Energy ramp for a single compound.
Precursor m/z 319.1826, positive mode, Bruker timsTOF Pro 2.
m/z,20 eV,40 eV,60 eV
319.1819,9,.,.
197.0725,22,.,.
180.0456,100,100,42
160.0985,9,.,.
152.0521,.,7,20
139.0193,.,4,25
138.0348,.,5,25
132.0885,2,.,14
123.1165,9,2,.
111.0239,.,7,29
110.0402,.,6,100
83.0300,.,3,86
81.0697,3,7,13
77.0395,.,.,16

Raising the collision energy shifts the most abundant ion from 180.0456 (C9H7FNO2+) to 110.0402 (C6H5FN+).
ADDUCT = [M+H-H2O]+
FORMULA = C18H25FN2O3
NAME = N-(2-cyclohexyl-2-hydroxypropyl)-5-acetamido-2-fluorobenzamide
SMILES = CC(=O)Nc1ccc(F)c(C(=O)NCC(C)(O)C2CCCCC2)c1
